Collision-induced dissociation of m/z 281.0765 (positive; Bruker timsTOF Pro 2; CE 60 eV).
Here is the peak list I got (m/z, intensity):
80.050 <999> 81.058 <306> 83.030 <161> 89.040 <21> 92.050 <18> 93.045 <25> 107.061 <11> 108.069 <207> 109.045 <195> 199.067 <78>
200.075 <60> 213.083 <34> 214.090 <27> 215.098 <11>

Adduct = [M+H]+
Formula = C13H13FN2O2S
Smiles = Cc1ccnc(NS(=O)(=O)c2ccc(F)c(C)c2)c1
